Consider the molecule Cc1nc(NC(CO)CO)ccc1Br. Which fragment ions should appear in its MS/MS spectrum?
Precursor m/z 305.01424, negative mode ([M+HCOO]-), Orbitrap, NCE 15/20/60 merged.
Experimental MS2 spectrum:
Strong: 44.99772	259.00888. Medium: 78.91837. Weak: 210.98737	226.98274.
